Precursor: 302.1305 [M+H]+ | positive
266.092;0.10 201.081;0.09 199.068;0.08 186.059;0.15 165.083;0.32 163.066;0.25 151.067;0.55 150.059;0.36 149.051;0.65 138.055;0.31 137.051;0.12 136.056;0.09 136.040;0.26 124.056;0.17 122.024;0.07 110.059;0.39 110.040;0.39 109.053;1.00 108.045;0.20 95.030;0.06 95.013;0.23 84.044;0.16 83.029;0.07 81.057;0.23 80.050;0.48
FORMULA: C16H16FN3O2
SMILES: CN1CCN(C(=O)c2ccc(=O)n(C)c2)c2cc(F)ccc21
INSTRUMENT: Bruker timsTOF Pro 2
COLLISION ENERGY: 60 eV
CCS: 168.9
